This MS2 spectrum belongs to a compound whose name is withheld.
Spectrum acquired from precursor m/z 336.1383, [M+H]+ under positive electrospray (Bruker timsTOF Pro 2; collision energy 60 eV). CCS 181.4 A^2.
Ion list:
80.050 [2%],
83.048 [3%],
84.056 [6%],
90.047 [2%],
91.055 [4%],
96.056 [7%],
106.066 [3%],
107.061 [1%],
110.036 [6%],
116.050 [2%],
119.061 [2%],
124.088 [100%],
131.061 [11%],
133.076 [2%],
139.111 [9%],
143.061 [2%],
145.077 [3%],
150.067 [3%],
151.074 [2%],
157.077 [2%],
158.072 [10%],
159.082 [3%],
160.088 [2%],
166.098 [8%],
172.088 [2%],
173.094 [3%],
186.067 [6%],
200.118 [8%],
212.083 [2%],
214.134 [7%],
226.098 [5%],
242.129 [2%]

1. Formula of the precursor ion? C16H22N3O3S+
2. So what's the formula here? C16H21N3O3S
3. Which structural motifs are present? amide, sulfone, benzene ring, pyrazole
4. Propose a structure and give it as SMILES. CC(C)(C)c1cc(NC(=O)CS(C)(=O)=O)n(-c2ccccc2)n1
